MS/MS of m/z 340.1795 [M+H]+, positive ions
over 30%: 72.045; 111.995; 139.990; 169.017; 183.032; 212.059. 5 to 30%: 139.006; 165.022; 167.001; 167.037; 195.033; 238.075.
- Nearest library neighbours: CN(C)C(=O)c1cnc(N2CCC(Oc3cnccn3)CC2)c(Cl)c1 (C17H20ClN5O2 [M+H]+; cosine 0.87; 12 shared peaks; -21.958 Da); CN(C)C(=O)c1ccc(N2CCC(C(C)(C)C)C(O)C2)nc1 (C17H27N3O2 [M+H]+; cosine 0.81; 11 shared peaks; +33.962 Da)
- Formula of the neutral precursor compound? C17H26ClN3O2
- Give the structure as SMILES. OC1CN(c2ncc(C(=O)N(C)C)cc2Cl)CCC1C(C)(C)C
- Instrument: Bruker timsTOF Pro 2
- Collision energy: 60 eV
- CCS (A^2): 184.9
